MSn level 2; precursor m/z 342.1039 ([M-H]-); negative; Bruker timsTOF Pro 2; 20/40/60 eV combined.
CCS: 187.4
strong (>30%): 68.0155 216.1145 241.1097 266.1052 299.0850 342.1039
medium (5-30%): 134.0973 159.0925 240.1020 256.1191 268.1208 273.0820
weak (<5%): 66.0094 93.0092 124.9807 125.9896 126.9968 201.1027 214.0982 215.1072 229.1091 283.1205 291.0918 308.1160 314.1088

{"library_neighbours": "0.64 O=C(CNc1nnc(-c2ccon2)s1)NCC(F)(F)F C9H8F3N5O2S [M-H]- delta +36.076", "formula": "C16H17N5O2S", "rdbe": "11", "groups": "amide; benzene ring", "smiles": "Cc1cc(C)c(NC(=O)CNc2nnc(-c3ccon3)s2)c(C)c1", "name": "2-{[5-(1,2-oxazol-3-yl)-1,3,4-thiadiazol-2-yl]amino}-N-(2,4,6-trimethylphenyl)acetamide"}
